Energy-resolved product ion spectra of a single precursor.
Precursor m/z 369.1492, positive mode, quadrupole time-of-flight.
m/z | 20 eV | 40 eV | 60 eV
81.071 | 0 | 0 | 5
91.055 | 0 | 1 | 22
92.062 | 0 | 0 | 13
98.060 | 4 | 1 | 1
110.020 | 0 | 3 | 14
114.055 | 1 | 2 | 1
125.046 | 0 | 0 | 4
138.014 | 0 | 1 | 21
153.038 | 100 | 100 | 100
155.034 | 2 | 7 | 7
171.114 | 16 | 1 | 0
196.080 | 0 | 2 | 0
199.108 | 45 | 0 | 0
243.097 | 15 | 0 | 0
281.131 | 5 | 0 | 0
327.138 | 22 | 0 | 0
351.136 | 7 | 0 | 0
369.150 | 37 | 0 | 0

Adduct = [M+H]+
Formula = C17H24N2O5S
Smiles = CCc1sc(C(=O)N2CCOC(CN(CC(=O)O)C(C)=O)C2)cc1C
